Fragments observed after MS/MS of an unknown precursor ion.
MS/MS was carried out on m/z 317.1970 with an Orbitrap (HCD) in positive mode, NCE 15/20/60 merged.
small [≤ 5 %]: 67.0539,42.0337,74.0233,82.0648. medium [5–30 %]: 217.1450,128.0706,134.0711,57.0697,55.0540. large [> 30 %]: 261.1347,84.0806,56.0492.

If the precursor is [M+H]+, then M = 317.1970 - 1.0073 = 316.1897 Da.
Against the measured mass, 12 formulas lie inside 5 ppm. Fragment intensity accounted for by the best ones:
C17H24N4O2 -0.6 ppm, 100%
C8H26FN8O2P -1.0 ppm, 83%
C12H25ClN8 +2.1 ppm, 76%
C10H24N10S -2.8 ppm, 84%
Result: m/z 217.1450 explained (C12H17N4+, C17H24N4O2); not explained (C10H24N10S).
Given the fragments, C17H24N4O2 is the most plausible formula (-0.6 ppm; RDBE 8).
Annotated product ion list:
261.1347 C13H17N4O2+, loss of butene (C4H8)
217.1450 C12H17N4+, loss of a Boc group, as isobutene + CO2 (C5H8O2)
128.0706 C6H10NO2+, loss of C11H15N3
84.0806 C5H10N+, loss of C12H15N3O2; tetrahydropyridinium (piperidine type)
56.0492 C3H6N+, loss of C14H19N3O2
Everything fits CN(c1cc(C#N)ccn1)C1CCN(C(=O)OC(C)(C)C)CC1, a C17H24N4O2 molecule.
